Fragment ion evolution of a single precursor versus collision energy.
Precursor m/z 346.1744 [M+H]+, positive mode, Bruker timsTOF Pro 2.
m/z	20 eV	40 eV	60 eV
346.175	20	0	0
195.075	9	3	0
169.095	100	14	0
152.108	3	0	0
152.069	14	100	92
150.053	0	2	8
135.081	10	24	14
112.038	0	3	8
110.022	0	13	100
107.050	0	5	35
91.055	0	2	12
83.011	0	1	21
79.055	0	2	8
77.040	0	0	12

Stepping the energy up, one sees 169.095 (C6H12F3N2+) lose its lead to 110.022 (C3H3F3N+).
Fragments	169.095 C6H12F3N2+, 152.069 C6H9F3N+, 110.022 C3H3F3N+, 83.011 C2H2F3+
Formula	C16H22F3N3O2
Smiles	CCOc1cccc(CNC(=O)NC2CCN(CC(F)(F)F)C2)c1
